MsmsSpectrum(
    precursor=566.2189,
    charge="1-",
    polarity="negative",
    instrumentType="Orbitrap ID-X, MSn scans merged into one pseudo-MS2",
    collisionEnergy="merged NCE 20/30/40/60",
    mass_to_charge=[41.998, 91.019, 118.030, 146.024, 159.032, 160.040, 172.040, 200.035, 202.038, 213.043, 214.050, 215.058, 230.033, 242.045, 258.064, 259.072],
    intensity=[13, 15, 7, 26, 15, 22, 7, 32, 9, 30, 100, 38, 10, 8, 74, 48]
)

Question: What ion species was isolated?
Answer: [M-H]-
Question: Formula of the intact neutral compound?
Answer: C32H30FN5O4
Question: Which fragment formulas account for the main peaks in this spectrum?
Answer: 259.072 C13H11N2O4-, 214.050 C12H8NO3-, 200.035 C11H6NO3-, 160.040 C9H6NO2-, 146.024 C8H4NO2-
Question: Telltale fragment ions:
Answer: 41.998 = cyanate
Question: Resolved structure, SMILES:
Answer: N#Cc1ccc(N2CCN(Cc3ccc(COc4cccc5c4CN(C4CCC(=O)NC4=O)C5=O)cc3)CC2)c(F)c1
Question: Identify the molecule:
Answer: Mezigdomide
